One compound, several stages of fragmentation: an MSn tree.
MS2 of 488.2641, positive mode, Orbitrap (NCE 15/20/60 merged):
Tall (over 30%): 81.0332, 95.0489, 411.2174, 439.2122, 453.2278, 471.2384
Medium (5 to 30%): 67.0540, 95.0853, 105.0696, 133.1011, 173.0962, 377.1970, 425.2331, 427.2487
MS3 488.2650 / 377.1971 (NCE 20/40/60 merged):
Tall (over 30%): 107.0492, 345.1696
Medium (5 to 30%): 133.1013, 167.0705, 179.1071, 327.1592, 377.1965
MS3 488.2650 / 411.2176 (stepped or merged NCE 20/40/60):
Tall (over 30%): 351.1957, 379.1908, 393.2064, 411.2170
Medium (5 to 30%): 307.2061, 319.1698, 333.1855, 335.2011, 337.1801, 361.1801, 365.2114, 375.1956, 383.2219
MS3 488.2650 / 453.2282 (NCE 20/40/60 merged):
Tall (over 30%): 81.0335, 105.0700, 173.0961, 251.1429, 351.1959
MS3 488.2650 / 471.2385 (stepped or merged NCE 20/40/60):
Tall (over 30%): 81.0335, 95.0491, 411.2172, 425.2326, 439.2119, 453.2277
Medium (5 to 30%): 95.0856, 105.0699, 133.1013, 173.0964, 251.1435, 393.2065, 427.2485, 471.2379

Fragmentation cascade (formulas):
C27H38NO7+, minus C6H9NO gives C21H29O6+
C27H38NO7+, minus C2H7NO2 gives C25H31O5+
C27H38NO7+, minus H5NO gives C27H33O6+
C27H38NO7+, minus H3N gives C27H35O7+
adduct	[M+NH4]+
formula	C27H34O7
np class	Terpenoids > Triterpenoids > Limonoids
name	Methyl angolensate
smiles	C=C1C2CCC3(C)C(c4ccoc4)OC(=O)CC13OC1CC(=O)C(C)(C)C(CC(=O)OC)C12C
main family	Meliaceae
